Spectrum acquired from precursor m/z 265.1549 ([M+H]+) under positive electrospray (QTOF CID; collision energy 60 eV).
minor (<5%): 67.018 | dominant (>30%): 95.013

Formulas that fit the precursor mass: C14H20N2O3 (+0.9 ppm), C11H21FN2O4 (-3.5 ppm), C8H21N6O2P (+4.8 ppm), C7H17FN8O2 (+6.7 ppm), C14H20F4 (-9.4 ppm); 12 CHNOPSFCl formulas within 10 ppm
What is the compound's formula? C14H20N2O3
Give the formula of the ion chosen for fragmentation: C14H21N2O3+
What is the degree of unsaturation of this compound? 6
Any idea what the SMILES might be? CC1CCCCC1NC(=O)CNC(=O)c1ccoc1
Name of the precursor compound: 2-[(furan-3-yl)formamido]-N-(2-methylcyclohexyl)acetamide
